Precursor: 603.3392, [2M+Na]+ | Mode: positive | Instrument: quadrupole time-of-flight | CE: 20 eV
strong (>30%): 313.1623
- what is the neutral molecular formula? C15H22N4O2
